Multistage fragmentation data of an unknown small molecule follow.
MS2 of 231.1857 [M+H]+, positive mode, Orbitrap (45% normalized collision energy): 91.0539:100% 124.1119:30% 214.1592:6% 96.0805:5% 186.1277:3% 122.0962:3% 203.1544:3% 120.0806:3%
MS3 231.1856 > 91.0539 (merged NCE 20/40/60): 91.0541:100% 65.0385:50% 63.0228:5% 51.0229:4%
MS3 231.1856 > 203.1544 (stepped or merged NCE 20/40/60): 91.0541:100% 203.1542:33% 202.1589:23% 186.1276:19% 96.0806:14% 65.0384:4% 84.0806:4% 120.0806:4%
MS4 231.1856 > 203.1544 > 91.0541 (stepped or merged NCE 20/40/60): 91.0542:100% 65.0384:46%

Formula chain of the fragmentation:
C15H23N2+ -(C8H16N2)-> C7H7+
C15H23N2+ -(C2H4)-> C13H19N2+ -(C6H12N2)-> C7H7+
Q: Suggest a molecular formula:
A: C15H22N2
Q: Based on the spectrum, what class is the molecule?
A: Piperidines / Benzylpiperidines
Q: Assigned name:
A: 6-benzyl-2,6-diazaspiro[4.5]decane
Q: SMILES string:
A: c1ccc(CN2CCCCC23CCNC3)cc1
